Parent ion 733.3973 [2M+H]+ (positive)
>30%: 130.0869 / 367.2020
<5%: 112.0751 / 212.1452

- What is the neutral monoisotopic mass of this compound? 366.1943
- Give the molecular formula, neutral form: C22H26N2O3
- Write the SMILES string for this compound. C1CC(C(=O)O)CCN1C(=O)NCCC(c1ccccc1)c1ccccc1
- Instrument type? Bruker timsTOF Pro 2
- CE: 40 eV
- Collision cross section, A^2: 276.3
